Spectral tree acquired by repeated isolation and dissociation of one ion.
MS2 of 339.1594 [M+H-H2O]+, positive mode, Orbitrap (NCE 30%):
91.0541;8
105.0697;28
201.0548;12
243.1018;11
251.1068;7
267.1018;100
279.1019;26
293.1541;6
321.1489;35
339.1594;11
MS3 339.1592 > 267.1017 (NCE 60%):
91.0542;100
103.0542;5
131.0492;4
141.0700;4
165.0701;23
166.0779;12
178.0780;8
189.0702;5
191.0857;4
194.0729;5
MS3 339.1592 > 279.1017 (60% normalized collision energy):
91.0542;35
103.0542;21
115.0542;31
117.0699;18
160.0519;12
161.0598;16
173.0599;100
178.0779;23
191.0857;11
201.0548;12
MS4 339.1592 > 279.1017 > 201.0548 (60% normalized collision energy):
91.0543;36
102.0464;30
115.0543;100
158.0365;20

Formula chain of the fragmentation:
C21H23O4+ -(C4H8O)-> C17H15O3+
C21H23O4+ -(C3H8O)-> C18H15O3+ -(C6H6)-> C12H9O3+
1. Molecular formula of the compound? C21H24O5
2. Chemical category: Stilbenes
3. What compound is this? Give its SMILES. COc1cc(CCc2ccccc2)c(C(=O)O)c2c1CC(C(C)(C)O)O2
